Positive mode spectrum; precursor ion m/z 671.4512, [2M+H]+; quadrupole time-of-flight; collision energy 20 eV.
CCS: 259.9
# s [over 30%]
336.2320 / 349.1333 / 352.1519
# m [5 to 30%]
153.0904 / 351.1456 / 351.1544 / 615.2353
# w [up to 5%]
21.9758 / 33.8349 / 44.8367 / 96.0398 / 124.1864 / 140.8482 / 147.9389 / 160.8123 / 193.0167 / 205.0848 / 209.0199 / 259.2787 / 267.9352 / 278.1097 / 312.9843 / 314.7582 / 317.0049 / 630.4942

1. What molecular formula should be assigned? C18H29N3O3
2. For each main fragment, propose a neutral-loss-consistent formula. 153.0904 C9H13O2+
3. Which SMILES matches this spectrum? N12CCCCC1CN(C(=O)NC(CCOC)c1ccc(C)o1)CC2
